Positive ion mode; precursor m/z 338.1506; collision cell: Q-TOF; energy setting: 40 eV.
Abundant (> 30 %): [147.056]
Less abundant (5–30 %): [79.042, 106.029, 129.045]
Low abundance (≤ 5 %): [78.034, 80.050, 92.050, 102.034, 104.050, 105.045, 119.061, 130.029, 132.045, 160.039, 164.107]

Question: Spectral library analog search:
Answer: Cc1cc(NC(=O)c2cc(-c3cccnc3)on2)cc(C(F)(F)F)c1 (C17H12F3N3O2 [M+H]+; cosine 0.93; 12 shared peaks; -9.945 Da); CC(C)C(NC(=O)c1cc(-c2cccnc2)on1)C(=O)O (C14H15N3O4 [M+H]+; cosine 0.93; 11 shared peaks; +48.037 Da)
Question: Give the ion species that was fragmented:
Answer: [M+H]+
Question: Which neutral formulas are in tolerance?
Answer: C14H22F3N3OS (-0.7 ppm), C19H19N3O3 (+2.0 ppm), C16H23N3O3S (-8.0 ppm); 49 CHNOPSFCl formulas within 10 ppm
Question: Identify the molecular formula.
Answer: C19H19N3O3
Question: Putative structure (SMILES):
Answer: CC(C)(C)c1ccc(O)c(NC(=O)c2cc(-c3cccnc3)on2)c1
Question: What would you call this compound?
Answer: N-(5-tert-butyl-2-hydroxyphenyl)-5-(pyridin-3-yl)-1,2-oxazole-3-carboxamide
